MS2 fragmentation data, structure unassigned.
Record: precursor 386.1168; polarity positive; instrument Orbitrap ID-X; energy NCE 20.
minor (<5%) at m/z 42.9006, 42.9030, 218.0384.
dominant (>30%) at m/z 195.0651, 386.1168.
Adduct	[M+H]+
Neutral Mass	385.1096
Precursor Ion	C19H20N3O4S+
Fragments	195.0651 C10H11O4+
Formula	C19H19N3O4S
Rdbe	12
Groups	amide; methoxy; benzene ring
Smiles	COc1cc(C(=O)Nc2nnc(Cc3ccccc3)s2)cc(OC)c1OC
